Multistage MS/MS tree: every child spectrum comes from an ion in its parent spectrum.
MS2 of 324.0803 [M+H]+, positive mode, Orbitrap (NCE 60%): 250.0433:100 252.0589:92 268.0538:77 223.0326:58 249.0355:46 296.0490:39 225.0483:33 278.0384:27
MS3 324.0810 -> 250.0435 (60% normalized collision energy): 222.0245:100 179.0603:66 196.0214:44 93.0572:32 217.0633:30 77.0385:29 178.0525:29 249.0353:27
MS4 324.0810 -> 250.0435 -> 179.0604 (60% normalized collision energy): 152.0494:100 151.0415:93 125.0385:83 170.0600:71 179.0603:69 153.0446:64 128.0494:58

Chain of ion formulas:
C17H14N3O2S+ -(C3H6O2)-> C14H8N3S+
1. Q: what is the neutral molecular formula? C17H13N3O2S
2. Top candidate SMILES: CCOC(=O)c1sc2nccc3c2c1N=CN3c1ccccc1
